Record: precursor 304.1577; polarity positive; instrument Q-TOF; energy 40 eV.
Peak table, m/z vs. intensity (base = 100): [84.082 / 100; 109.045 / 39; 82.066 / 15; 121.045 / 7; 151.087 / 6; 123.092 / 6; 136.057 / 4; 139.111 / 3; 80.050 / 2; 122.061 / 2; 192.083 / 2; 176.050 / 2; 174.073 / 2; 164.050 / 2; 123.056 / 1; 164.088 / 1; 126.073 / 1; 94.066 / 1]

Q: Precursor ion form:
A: [M+H]+
Q: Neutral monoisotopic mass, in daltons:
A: 303.1495
Q: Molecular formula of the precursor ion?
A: C15H19FN5O+
Q: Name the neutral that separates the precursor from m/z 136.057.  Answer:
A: C7H12N4O
Q: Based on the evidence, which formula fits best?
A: C15H18FN5O
Q: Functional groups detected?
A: amide; secondary amine; benzene ring; piperidine; aryl fluoride
Q: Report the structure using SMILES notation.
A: O=C(NCc1ccccc1F)c1cn(C2CCNCC2)nn1
